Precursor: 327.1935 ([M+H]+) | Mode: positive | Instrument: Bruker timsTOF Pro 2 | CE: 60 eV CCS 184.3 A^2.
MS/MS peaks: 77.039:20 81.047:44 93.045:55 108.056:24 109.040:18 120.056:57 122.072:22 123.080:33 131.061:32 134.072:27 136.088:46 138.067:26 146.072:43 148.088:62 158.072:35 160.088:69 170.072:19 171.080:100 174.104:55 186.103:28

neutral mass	326.1855
precursor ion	C17H23N6O+
fragments	174.104 C10H12N3+, 160.088 C9H10N3+, 148.088 C8H10N3+, 146.072 C8H8N3+, 136.088 C7H10N3+, 120.056 C6H6N3+, 93.045 C5H5N2+, 81.047 C4H5N2+
formula	C17H22N6O
rdbe	10
groups	alcohol; aniline nitrogen; pyrrolidine; pyrimidine
smiles	OCc1ccnc(N2CC(c3nc(C4CC4)n[nH]3)C(C3CC3)C2)n1
name	{2-[(3R,4R)-3-cyclopropyl-4-(3-cyclopropyl-1H-1,2,4-triazol-5-yl)pyrrolidin-1-yl]pyrimidin-4-yl}methanol
